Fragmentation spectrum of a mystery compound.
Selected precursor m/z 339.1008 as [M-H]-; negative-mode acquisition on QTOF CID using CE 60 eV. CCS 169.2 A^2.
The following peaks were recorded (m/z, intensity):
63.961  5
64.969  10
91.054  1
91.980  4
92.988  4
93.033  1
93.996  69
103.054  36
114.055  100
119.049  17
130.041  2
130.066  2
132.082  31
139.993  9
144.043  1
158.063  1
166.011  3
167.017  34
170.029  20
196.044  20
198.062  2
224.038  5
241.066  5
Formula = C15H20N2O5S
Smiles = CNS(=O)(=O)c1ccc(CCC(=O)N2CCC(C(=O)O)C2)cc1
Name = 1-{3-[4-(methylsulfamoyl)phenyl]propanoyl}pyrrolidine-3-carboxylic acid
